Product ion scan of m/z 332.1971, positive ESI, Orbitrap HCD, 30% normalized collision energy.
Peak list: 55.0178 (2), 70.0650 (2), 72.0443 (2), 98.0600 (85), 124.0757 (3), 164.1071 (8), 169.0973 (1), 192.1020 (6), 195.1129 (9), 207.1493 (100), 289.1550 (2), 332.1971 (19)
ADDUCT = [M+H]+
FORMULA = C18H25N3O3
SMILES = CCOc1ccccc1N1CCN(C(=O)C2CCCC(=O)N2)CC1
